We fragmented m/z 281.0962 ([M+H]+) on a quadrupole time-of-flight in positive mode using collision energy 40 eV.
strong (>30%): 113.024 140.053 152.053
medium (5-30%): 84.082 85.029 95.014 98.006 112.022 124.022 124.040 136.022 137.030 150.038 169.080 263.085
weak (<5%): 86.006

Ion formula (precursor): C13H17N2O3S+
How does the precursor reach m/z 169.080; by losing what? C5H4O3
Which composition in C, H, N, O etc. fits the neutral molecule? C13H16N2O3S
Number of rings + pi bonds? 7
Which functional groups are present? carboxylic acid, amide, piperidine, thiazole
Annotation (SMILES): O=C(O)C1CC1C(=O)N1CCCC(c2nccs2)C1
